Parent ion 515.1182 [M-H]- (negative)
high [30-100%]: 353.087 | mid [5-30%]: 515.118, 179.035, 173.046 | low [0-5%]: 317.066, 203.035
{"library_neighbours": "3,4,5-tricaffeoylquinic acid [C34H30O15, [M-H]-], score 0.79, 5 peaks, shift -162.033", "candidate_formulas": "C16H27Cl2F5N6OS (-1.8 ppm), C25H24O12 (-2.5 ppm), C17H30FN4O7PS2 (-4.4 ppm); 286 CHNOPSFCl formulas within 5 ppm", "formula": "C25H24O12", "fragments": "353.087 C16H17O9-, 203.035 C11H7O4-, 179.035 C9H7O4-, 173.046 C7H9O5-", "neutral_losses": "C9H6O3 (a caffeoyl unit) to 353.087", "diagnostic_ions": "179.035 = caffeate", "rdbe": "14", "smiles": "O=C(C=Cc1ccc(O)c(O)c1)OC1CC(O)(C(=O)O)CC(O)C1OC(=O)C=Cc1ccc(O)c(O)c1", "instrument": "Orbitrap ID-X", "collision_energy": "NCE 20%"}
